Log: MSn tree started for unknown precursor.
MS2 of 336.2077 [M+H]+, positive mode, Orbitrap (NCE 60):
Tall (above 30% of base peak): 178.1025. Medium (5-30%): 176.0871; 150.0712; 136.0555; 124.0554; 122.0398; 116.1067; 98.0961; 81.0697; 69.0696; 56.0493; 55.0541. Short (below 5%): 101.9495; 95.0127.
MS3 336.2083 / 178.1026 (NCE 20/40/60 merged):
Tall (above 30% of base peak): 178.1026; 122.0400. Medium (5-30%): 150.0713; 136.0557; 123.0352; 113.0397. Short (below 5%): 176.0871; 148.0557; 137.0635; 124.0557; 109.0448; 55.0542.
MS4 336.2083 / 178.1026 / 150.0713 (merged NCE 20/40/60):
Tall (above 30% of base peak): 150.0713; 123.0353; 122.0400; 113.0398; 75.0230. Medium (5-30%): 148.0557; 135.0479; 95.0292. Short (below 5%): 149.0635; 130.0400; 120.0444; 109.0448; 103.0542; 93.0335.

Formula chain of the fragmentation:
C18H27FN3O2+, minus C7H14N2O2 gives C11H13FN+, minus C2H4 gives C9H9FN+
Which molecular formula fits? C18H26FN3O2
Connectivity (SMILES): CC(O)C1CCN(C(=O)NC2CCCN(c3ccccc3F)C2)C1
